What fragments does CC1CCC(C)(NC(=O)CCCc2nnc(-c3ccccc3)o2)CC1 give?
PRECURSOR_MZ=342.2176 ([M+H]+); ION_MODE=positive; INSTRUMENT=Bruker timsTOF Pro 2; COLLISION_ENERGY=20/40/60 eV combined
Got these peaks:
77.039 25
105.034 95
111.118 25
119.061 22
187.088 329
215.083 999
232.109 329
342.219 101
